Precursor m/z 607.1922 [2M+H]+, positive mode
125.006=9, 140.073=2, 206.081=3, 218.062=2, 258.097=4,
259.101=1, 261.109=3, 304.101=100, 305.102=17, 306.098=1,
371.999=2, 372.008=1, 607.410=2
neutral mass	303.0929
formula	C16H17NO3S
groups	carboxylic acid, amide, benzene ring, thiophene
smiles	Cc1cscc1C(=O)Nc1ccc(C(C)(C)C(=O)O)cc1
name	2-methyl-2-[4-(4-methylthiophene-3-amido)phenyl]propanoic acid
instrument	Bruker timsTOF Pro 2
collision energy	20/40/60 eV combined
ccs	230.7
